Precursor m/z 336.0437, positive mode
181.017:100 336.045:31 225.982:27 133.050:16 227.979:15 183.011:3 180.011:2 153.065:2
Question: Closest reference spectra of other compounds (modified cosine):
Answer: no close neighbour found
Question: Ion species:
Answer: [M+Na]+
Question: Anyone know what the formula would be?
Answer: C14H16ClNO3S
Question: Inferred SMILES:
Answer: c1cc(CS(=O)Cc2nc(C)c(C)o2)c(Cl)cc1OC
Question: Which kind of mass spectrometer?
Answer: Bruker timsTOF Pro 2
Question: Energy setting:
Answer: stepped 20/40/60 eV
Question: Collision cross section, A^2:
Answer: 174.2
